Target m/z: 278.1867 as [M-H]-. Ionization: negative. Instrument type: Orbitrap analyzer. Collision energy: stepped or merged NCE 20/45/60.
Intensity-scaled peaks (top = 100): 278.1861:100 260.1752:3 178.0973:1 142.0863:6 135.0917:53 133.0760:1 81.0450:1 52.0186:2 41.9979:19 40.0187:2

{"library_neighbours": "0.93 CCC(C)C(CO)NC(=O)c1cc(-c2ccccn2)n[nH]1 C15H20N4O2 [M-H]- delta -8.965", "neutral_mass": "279.1947", "candidate_formulas": "C10H26ClN7 (+0.6 ppm), C15H25N3O2 (-2.5 ppm), C8H22FN9O (+3.0 ppm), C8H25N9S (-5.0 ppm)", "formula": "C15H25N3O2", "fragments": "142.0863 C7H12NO2-; 135.0917 C8H11N2-; 41.9979 CNO-", "rdbe": "5", "smiles": "CCC(C)C(CO)NC(=O)c1n[nH]c2c1CCCCC2"}
